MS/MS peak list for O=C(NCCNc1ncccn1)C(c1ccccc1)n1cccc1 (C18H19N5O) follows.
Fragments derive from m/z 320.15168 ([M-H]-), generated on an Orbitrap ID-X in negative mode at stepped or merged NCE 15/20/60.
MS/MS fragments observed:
- ++ 5–30 %: 41.99799 [CNO-], 320.15044 [C18H18N5O-]
- +++ > 30 %: 156.08101 [C11H10N-], 163.06164 [C7H7N4O-]
